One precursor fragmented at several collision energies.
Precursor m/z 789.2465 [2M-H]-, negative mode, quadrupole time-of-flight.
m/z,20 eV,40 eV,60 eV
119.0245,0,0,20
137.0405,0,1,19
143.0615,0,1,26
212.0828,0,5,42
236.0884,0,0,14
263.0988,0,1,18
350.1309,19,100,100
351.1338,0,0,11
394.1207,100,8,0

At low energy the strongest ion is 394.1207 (C21H17FN3O4-), but at high energy 350.1309 (C20H17FN3O2-) outgrows it.
{"fragments": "394.1207 C21H17FN3O4-; 350.1309 C20H17FN3O2-; 212.0828 C12H10N3O-; 143.0615 C9H7N2-; 137.0405 C8H6FO-", "formula": "C21H18FN3O4", "smiles": "O=C(O)c1cc(C(=O)N2CCOC(c3cccc(F)c3)C2)n(-c2ccccc2)n1", "name": "5-[2-(3-fluorophenyl)morpholine-4-carbonyl]-1-phenyl-1H-pyrazole-3-carboxylic acid"}
